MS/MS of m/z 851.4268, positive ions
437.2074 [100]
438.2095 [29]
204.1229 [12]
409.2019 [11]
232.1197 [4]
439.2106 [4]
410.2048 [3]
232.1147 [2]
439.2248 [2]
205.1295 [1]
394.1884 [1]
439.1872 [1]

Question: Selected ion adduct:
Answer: [2M+Na]+
Question: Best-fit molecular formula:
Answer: C21H27FN6O2
Question: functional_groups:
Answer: amide, benzene ring, piperidine, pyrrolidine, aryl fluoride
Question: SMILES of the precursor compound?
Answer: Cc1nnnn1C(Cc1ccc(F)cc1)C(=O)N1CCC(C(=O)N2CCCC2)CC1
Question: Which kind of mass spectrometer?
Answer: Bruker timsTOF Pro 2
Question: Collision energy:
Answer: 20/40/60 eV combined
Question: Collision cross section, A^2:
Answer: 290.0
